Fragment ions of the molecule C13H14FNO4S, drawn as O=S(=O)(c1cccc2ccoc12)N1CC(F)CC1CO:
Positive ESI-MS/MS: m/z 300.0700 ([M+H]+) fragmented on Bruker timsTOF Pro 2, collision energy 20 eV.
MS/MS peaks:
<mz>180.996 282.060 300.071 117.034 262.054 102.072 82.066 280.065 162.023</mz>
<abundance>1.00 0.97 0.21 0.20 0.15 0.11 0.05 0.04 0.02</abundance>
Collision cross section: 156.3
